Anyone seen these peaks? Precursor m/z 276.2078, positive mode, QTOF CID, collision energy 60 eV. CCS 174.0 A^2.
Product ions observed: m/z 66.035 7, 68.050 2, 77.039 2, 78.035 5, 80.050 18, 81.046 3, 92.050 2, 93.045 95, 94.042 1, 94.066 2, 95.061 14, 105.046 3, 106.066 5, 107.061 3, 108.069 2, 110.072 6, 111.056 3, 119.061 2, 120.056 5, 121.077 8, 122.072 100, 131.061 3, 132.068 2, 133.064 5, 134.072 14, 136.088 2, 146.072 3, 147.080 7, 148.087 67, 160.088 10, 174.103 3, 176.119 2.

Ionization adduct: [M+H]+. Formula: C16H25N3O. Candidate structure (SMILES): Cc1ccnc(N2CCC(OCC3CCCC3)CC2)n1.
